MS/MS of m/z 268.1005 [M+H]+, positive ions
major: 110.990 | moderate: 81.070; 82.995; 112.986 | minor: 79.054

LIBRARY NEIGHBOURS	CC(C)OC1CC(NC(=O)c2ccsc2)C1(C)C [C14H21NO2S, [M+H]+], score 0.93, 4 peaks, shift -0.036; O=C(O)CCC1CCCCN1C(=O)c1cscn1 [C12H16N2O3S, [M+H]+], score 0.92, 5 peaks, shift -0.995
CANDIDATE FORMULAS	C11H11F2N5O (+0.2 ppm), C13H17NO3S (+1.2 ppm), C11H19F2NS2 (+2.0 ppm), C10H15F2NO5 (+5.2 ppm), C12H20Cl2FN (-9.2 ppm); 17 CHNOPSFCl formulas within 10 ppm
FORMULA	C13H17NO3S
GROUPS	carboxylic acid, amide, thiophene
NAME	2-[(1S,2S)-2-(thiophene-2-amido)cyclohexyl]acetic acid
SMILES	O=C(O)CC1CCCCC1NC(=O)c1cccs1
INSTRUMENT	Bruker timsTOF Pro 2
COLLISION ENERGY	60 eV
CCS	156.9
